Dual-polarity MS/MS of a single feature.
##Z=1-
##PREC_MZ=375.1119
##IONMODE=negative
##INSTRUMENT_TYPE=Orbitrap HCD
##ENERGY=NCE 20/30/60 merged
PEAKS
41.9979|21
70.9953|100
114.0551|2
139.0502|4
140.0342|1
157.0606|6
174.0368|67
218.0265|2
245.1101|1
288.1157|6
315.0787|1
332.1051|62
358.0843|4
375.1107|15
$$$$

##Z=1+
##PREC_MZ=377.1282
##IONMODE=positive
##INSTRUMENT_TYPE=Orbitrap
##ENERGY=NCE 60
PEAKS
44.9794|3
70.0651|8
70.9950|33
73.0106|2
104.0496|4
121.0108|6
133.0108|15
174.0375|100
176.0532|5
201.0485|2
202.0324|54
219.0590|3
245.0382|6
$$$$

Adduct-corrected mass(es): 376.1192 from 375.1119 as [M-H]-, 376.1209 from 377.1282 as [M+H]+.
Formula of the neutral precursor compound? C17H20N4O4S
Major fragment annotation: from the [M+H]+ precursor, 245.0382 C12H9N2O2S+, 202.0324 C11H8NOS+, 176.0532 C10H10NS+, 174.0375 C10H8NS+, 70.0651 C4H8N+
Suggested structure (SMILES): Cc1nc(-c2ccccc2)sc1C(=O)NC(CCCNC(N)=O)C(=O)O
What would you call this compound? EiM08-03954
